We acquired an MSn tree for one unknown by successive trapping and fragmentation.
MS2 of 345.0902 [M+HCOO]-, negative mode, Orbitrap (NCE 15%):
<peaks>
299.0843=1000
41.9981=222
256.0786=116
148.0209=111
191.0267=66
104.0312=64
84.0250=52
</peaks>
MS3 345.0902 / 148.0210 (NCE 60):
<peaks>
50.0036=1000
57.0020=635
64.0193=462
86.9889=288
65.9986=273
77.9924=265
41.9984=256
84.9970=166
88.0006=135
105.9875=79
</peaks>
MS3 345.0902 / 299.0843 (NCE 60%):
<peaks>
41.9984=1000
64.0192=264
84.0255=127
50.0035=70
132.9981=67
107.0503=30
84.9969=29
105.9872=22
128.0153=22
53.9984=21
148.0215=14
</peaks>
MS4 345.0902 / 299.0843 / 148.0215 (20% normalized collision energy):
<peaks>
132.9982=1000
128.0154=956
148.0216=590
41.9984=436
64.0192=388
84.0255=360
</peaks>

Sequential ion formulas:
C14H15F2N2O6-, minus CH2O2 gives C13H13F2N2O4-, minus C8H9NO2 gives C5H4F2NO2-
1. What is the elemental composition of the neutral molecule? C13H14F2N2O4
2. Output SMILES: NC(=O)C(F)(F)C1(O)CN(C(=O)OCc2ccccc2)C1
